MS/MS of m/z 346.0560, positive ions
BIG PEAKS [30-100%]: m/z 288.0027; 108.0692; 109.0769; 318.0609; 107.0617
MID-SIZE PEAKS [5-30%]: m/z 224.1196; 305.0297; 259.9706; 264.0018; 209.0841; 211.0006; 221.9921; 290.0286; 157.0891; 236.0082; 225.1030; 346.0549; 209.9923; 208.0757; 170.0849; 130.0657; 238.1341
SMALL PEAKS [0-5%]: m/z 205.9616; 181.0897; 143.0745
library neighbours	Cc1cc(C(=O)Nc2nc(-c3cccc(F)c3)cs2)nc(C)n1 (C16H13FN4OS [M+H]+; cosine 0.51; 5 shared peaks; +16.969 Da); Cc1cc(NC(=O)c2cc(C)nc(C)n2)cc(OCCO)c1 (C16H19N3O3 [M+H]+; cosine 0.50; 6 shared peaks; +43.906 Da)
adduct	[M+H]+
formula	C16H16BrN3O
smiles	Cc1cc(C(=O)N2CCCc3cc(Br)ccc32)nc(C)n1
instrument	Bruker timsTOF Pro 2
collision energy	40 eV
ccs	174.5
